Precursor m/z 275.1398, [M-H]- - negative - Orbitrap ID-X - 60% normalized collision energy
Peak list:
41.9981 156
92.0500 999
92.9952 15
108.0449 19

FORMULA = C15H20N2O3
DIAGNOSTIC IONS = 41.9981 = cyanate
SMILES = Cc1cc(C(=O)N2CCC(CCC(=O)O)CC2)ccn1
